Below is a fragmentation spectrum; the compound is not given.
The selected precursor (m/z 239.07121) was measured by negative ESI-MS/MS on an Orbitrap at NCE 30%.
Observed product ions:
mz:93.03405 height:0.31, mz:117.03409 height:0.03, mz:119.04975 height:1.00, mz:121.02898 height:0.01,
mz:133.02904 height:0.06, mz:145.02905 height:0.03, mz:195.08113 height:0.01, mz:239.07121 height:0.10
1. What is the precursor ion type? [M-H]-
2. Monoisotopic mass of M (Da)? 240.0786
3. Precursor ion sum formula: C15H11O3-
4. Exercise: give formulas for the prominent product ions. 133.02904 C8H5O2-, 119.04975 C8H7O-, 93.03405 C6H5O-
5. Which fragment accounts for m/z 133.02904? C8H5O2-
6. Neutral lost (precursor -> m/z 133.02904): C7H6O
7. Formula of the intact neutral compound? C15H12O3
8. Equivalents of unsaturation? 10
9. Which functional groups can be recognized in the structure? ketone, alcohol, benzene ring
10. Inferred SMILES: O=C1CC(O)(c2ccccc2)Oc2ccccc21
11. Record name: 2-hydroxyflavanone
